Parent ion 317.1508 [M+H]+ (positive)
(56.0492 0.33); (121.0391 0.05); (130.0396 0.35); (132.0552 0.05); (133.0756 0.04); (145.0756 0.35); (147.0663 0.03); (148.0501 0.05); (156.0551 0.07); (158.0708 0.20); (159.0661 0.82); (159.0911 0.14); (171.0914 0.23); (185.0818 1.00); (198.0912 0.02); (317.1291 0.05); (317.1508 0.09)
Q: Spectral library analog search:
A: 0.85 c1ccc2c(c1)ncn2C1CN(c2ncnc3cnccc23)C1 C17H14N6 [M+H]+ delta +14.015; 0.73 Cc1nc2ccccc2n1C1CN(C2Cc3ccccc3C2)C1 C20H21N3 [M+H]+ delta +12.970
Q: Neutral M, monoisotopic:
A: 316.1436
Q: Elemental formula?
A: C18H16N6
Q: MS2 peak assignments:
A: 185.0818 C10H9N4+; 159.0661 C8H7N4+; 145.0756 C9H9N2+
Q: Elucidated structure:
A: Cc1nc2ccccc2n1C1CN(c2ncnc3ncccc23)C1
Q: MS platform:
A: Orbitrap ID-X
Q: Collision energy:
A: 45% (normalized)
